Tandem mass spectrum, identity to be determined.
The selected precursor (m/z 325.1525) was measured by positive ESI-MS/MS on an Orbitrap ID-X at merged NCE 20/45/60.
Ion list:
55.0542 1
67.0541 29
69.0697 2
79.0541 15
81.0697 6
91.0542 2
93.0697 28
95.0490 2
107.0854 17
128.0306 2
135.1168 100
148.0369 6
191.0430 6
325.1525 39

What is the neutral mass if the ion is [M+H]+? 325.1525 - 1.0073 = 324.1452 Da.
Of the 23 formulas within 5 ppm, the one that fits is C17H19F3N2O (+0.9 ppm, RDBE 8).
Going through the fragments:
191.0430 C7H6F3N2O+, loss of C10H14
148.0369 C6H5F3N+, loss of C11H15NO
135.1168 C10H15+, loss of C7H5F3N2O
107.0854 C8H11+, loss of C9H9F3N2O
93.0697 C7H9+, loss of C10H11F3N2O
81.0697 C6H9+, loss of C11H11F3N2O
79.0541 C6H7+, loss of C11H13F3N2O
Suggested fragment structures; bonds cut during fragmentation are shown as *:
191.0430 *NC(=O)Nc1ccc(F)c(F)c1F
148.0369 *Nc1ccc(F)c(F)c1F
135.1168 *C12CC3CC(CC(C3)C1)C2
Match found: C17H19F3N2O / O=C(Nc1ccc(F)c(F)c1F)NC12CC3CC(CC(C3)C1)C2
